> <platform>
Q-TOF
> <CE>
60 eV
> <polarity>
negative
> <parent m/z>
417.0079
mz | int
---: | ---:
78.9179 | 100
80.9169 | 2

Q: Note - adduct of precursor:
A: [M-H]-
Q: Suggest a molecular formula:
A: C18H15BrN2O5
Q: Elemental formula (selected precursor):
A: C18H14BrN2O5-
Q: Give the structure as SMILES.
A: CN(C(=O)c1cc2c(cc1Br)NC(=O)CO2)C(C(=O)O)c1ccccc1
